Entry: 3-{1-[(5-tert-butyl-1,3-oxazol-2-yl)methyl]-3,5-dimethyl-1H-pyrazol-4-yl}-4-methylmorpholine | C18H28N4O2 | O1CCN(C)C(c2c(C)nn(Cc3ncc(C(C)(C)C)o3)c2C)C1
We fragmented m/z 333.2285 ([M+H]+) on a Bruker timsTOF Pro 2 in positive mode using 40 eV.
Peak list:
large: 96.0813 [C6H10N+] / 138.0921 [C8H12NO+]. medium: 79.0546 / 81.0575 [C5H7N+] / 94.0660 [C6H8N+] / 123.0929 [C7H11N2+] / 164.1190 [C9H14N3+] / 195.1393 / 260.1766 [C15H22N3O+]. small: 77.0390 / 80.0500 [C5H6N+] / 109.0766 [C6H9N2+] / 276.1711 [C15H22N3O2+] / 333.2279 [C18H29N4O2+].
